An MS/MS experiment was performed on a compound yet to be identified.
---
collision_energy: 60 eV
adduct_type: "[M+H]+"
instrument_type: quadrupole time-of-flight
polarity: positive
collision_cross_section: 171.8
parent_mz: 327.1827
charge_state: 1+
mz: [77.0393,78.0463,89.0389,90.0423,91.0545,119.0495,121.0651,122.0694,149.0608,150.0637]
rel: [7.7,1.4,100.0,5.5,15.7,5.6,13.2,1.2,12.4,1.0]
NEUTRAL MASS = 326.1743
FRAGMENTS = 121.0651 C8H9O+, 91.0545 C7H7+, 89.0389 C7H5+
DIAGNOSTIC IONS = 91.0545 = benzyl/tropylium, 77.0393 = phenyl
FORMULA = C18H22N4O2
SMILES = COCc1cccc(C(=O)N2CCCN(c3ncccn3)CC2)c1
